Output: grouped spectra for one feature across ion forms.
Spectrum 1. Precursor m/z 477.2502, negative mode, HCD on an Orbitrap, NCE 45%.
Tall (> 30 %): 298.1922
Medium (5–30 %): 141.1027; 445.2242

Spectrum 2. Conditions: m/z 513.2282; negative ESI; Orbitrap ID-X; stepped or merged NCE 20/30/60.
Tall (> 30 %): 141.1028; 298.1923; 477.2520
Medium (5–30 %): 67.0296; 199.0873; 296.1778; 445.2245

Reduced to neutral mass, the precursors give 478.2575 from 477.2502 as [M-H]-, 478.2588 from 513.2282 as [M+Cl]-.
Question: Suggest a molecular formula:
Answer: C27H34N4O4
Question: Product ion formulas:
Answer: from the [M+Cl]- precursor, 477.2520 C27H33N4O4-; 445.2245 C26H29N4O3-; 298.1923 C18H24N3O-; 199.0873 C12H11N2O-; 141.1028 C7H13N2O-
Question: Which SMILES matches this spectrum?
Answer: COC(=O)c1c(C)[nH]c(C(=O)N2CCC(CC(=O)NCCc3c[nH]c4ccc(C)cc34)CC2)c1C
